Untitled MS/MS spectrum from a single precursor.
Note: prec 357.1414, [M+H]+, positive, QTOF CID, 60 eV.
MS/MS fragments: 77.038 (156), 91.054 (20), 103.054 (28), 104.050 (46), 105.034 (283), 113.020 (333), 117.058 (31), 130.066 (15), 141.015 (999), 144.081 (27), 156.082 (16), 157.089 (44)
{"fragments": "141.015 C7H3F2O+; 113.020 C6H3F2+; 105.034 C7H5O+; 104.050 C7H6N+; 77.038 C6H5+", "formula": "C20H18F2N2O2", "smiles": "CC(C)(CNC(=O)c1ccc(F)cc1F)c1coc(-c2ccccc2)n1"}
